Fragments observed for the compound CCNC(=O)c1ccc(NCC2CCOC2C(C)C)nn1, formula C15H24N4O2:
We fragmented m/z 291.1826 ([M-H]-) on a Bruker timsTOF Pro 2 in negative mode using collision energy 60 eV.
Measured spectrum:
```text
94.0410;999
117.0457;70
124.0506;84
165.0763;233
```
